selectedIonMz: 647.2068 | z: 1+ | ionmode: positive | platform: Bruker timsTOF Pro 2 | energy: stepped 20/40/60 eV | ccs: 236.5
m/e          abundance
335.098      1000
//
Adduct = [2M+Na]+
Formula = C15H15F3N2O2
